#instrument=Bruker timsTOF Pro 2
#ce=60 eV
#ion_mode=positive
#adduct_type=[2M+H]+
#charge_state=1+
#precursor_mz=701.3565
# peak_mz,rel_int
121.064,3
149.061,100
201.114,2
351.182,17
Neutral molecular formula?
C20H22N4O2
Structure, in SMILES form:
C(=O)(c1ccc(C)c(OC)c1)N1CCC(c2nnc3ccccn23)CC1
